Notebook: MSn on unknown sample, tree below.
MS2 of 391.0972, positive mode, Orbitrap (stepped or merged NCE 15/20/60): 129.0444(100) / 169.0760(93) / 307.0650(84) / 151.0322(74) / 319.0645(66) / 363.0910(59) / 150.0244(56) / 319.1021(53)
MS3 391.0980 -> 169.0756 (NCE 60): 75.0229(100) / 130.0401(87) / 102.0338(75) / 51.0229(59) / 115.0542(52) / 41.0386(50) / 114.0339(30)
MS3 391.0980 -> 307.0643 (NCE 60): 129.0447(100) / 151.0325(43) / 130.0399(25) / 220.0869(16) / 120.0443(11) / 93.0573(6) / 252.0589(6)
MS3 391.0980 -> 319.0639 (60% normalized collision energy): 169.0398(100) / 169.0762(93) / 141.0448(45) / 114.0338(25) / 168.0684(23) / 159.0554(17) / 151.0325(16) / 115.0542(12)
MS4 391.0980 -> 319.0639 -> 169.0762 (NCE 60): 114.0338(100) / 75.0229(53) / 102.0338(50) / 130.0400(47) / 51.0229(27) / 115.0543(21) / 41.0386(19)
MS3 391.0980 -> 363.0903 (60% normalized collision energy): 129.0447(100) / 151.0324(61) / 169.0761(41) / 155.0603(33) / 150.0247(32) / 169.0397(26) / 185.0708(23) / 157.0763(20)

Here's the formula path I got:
C19H15N6O2S+ -(N2)-> C19H15N4O2S+
Adduct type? [M+H]+. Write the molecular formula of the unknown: C19H14N6O2S. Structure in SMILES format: CCOC(=O)c1nnn2c1nc(Sc1nc3ccccc3[nH]1)c1ccccc12.
